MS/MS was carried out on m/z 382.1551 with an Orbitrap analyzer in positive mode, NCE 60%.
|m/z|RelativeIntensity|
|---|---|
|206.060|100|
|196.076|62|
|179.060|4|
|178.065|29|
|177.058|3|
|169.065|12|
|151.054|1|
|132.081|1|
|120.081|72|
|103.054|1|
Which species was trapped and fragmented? [M+H]+
What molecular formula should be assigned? C24H19N3O2
Inferred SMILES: N#Cc1ccccc1-c1ccccc1C(=O)NCC(=O)N1CCc2ccccc21
